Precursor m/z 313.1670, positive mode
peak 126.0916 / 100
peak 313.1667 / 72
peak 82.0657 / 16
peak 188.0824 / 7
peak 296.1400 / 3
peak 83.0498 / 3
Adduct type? [M+H]+
What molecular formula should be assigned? C17H20N4O2
What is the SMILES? O=C(CC1CCNCC1)Nc1ccc(Oc2cnccn2)cc1
Which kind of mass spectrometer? Bruker timsTOF Pro 2
Which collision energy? 20 eV
CCS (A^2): 187.3
